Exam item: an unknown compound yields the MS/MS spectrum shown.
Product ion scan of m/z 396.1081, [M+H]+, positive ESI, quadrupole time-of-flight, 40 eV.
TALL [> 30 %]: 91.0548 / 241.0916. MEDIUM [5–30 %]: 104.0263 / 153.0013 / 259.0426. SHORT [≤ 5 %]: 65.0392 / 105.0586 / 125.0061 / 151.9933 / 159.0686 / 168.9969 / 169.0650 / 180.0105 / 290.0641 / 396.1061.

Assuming [M+H]+, what neutral mass results? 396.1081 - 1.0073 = 395.1008 Da.
Formula: C19H19F2NO4S, +1.4 ppm, RDBE 10 (one of 162 candidates at 10 ppm).
Candidate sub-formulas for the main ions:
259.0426 C14H11O3S+, loss of C5H9F2NO
91.0548 C4H8FO+, loss of C15H12FNO3S
Fragments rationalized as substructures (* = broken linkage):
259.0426 *C(=O)c1cccc(S(=O)(=O)Cc2ccccc2)c1
Our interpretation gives 3-(2,2-difluoroethoxy)-1-(3-phenylmethanesulfonylbenzoyl)azetidine (C19H19F2NO4S): O=C(c1cccc(S(=O)(=O)Cc2ccccc2)c1)N1CC(OCC(F)F)C1
